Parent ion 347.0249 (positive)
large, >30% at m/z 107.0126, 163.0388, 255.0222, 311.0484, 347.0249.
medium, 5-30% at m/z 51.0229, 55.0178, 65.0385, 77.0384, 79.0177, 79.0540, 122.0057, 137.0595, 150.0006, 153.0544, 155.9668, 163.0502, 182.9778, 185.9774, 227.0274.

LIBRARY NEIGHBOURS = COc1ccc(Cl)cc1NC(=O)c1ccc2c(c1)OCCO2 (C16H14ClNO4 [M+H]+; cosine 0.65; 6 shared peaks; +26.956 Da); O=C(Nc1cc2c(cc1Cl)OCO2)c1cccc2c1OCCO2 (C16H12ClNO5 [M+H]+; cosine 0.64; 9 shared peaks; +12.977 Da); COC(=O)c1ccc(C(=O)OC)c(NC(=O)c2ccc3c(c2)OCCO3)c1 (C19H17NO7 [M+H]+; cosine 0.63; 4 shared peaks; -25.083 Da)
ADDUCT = [M+H]+
CANDIDATE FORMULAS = C14H4F6N2O2 (-0.2 ppm), C16H11ClN2O3S (-0.8 ppm), C17H4ClFN6 (+1.8 ppm), C10H15FO8S2 (-4.7 ppm); 71 CHNOPSFCl formulas within 5 ppm
FORMULA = C16H11ClN2O3S
FRAGMENTS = 311.0484 C16H11N2O3S+; 255.0222 C13H7N2O2S+; 182.9778 C7H4ClN2S+; 163.0388 C9H7O3+; 137.0595 C8H9O2+; 107.0126 C6H3O2+; 79.0540 C6H7+; 79.0177 C5H3O+
DIAGNOSTIC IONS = 77.0384 = phenyl
SMILES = n1csc2c(NC(=O)c3ccc4c(c3)OCCO4)ccc(Cl)c12
INSTRUMENT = Orbitrap ID-X, MSn scans merged into one pseudo-MS2
COLLISION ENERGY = NCE 20/40/45/60 merged
